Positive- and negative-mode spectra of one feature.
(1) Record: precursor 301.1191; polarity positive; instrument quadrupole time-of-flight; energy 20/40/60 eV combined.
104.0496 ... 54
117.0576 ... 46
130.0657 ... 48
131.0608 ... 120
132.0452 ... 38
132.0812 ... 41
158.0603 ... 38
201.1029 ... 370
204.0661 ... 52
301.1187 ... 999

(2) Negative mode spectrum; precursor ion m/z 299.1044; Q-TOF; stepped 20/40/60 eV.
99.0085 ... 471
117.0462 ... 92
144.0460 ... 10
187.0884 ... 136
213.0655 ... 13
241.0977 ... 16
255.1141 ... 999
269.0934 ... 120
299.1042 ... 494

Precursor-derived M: 300.1118 from 301.1191 as [M+H]+, 300.1117 from 299.1044 as [M-H]-.
What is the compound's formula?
C16H16N2O4
MS2 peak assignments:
from the [M+H]+ precursor, 204.0661 C11H10NO3+; 201.1029 C12H13N2O+; 130.0657 C9H8N+; 117.0576 C8H7N+; 104.0496 C7H6N+
Putative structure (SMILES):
Cc1nc(-c2cccc(N3CC(C(=O)O)CC3=O)c2)oc1C
